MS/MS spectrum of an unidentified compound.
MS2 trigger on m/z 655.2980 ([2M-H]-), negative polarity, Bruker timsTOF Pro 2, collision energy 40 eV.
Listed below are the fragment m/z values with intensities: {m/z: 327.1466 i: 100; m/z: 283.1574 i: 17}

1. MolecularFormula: C17H20N4O3
2. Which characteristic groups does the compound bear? carboxylic acid, amide, benzene ring
3. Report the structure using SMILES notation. CC(C)c1nc2n(n1)CC(NC(=O)c1cccc(C(=O)O)c1)CC2
